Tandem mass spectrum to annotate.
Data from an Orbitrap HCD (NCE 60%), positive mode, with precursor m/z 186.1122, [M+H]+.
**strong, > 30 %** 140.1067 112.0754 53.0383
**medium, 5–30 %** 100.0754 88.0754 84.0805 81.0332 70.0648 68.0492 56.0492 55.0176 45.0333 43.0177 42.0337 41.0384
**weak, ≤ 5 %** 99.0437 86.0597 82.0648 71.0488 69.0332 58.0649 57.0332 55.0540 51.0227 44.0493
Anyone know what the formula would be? C9H15NO3
2D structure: O=C(O)C1(N2CCOCC2)CCC1
